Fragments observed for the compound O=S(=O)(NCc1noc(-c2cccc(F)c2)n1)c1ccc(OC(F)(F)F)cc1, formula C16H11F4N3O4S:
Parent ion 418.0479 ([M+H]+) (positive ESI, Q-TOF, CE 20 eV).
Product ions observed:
418.0491	74	C16H12F4N3O4S+
400.0375	7	C16H10F4N3O3S+
254.0100	57
224.9833	100	C7H4F3O3S+
189.0275	4
123.0243	6	C7H4FO+
